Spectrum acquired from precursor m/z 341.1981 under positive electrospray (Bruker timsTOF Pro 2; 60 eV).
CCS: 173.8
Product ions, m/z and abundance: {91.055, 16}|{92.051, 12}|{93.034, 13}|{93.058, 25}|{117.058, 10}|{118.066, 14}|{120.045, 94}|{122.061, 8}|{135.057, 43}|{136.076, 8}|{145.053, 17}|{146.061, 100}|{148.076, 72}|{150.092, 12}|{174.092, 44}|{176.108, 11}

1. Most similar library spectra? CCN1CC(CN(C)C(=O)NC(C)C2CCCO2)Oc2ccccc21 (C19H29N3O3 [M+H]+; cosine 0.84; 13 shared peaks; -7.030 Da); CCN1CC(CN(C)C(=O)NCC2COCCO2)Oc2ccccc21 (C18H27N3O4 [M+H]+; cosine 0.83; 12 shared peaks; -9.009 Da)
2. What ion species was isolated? [M+H]+
3. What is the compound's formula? C19H24N4O2
4. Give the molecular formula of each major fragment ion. 148.076 C9H10NO+; 146.061 C9H8NO+; 120.045 C7H6NO+
5. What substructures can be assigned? aniline nitrogen; urea; benzene ring; pyridine
6. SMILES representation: CCN1CC(CN(C)C(=O)NCc2cccnc2)Oc2ccccc21
